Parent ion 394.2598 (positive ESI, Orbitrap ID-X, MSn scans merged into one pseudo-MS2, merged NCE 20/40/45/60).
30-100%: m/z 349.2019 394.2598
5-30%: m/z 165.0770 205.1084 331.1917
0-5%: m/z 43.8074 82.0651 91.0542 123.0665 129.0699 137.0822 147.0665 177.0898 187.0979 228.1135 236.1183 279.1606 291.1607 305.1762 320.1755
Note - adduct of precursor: [M+H]+
What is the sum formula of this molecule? C23H31N5O
Write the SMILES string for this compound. CN(C)CC1CC(O)CN1c1cc(N2CCC(=Cc3ccccc3)CC2)ncn1
